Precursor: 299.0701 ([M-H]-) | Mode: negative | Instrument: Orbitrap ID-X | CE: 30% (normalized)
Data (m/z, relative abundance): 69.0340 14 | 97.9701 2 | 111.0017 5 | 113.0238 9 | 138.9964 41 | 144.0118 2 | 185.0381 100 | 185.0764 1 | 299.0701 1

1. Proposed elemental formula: C12H16N2O5S
2. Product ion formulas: 185.0381 C7H9N2O2S-, 138.9964 C5H3N2OS-, 113.0238 C5H5O3-, 111.0017 C4H3N2S-, 69.0340 C4H5O-
3. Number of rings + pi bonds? 6
4. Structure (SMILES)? CCOC(=O)c1sc(NC(=O)CCCC(=O)O)nc1C
5. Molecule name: 5-{[5-(ethoxycarbonyl)-4-methyl-1,3-thiazol-2-yl]amino}-5-oxopentanoic acid
